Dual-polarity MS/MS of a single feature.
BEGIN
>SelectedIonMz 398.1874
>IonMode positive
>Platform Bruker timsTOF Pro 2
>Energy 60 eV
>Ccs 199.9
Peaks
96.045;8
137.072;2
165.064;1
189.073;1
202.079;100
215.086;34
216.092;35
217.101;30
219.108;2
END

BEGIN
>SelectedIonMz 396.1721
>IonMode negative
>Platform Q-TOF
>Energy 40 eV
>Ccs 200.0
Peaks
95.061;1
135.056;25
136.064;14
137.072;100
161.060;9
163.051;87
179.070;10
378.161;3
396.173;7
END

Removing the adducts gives 397.1801 from 398.1874 as [M+H]+; 397.1794 from 396.1721 as [M-H]-.
- Identify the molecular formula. C25H23N3O2
- Product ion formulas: from the [M+H]+ precursor, 217.101 C17H13+; 215.086 C17H11+
- Proposed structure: Cc1nc(C)c(CC(=O)NC(c2ccccc2)c2cccc3ccccc23)c(=O)[nH]1
- Name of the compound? 2-(2,4-dimethyl-6-oxo-1,6-dihydropyrimidin-5-yl)-N-[(naphthalen-1-yl)(phenyl)methyl]acetamide
